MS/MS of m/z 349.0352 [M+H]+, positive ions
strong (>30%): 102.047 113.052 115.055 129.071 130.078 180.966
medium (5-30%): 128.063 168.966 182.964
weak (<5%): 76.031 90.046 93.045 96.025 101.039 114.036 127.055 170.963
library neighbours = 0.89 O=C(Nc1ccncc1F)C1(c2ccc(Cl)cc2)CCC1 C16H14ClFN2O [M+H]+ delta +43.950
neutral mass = 348.0274
formula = C16H14BrFN2O
precursor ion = C16H15BrFN2O+
smiles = O=C(Nc1ccncc1F)C1(c2ccc(Br)cc2)CCC1
instrument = Bruker timsTOF Pro 2
collision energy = 60 eV
ccs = 175.7
